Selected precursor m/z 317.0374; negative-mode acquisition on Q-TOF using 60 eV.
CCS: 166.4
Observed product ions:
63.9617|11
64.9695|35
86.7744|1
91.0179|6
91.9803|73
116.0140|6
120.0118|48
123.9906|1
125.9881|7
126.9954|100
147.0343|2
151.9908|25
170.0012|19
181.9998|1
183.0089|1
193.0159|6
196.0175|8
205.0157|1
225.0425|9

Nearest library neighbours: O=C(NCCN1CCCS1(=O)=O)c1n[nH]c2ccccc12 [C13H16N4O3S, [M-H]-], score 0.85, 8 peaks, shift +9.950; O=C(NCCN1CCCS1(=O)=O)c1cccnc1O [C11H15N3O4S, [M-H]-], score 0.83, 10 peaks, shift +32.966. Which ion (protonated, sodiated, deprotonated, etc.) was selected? [M-H]-. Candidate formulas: C12H15ClN2O4S (+1.8 ppm), C10H14N4O4S2 (-3.1 ppm), C11H10N8S2 (-7.3 ppm); 87 CHNOPSFCl formulas within 10 ppm. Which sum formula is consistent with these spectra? C12H15ClN2O4S. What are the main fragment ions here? 126.9954 C6H4ClO-, 120.0118 C3H6NO2S-, 91.9803 CH2NO2S-. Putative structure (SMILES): O=C(NCCN1CCCS1(=O)=O)c1cc(Cl)ccc1O.
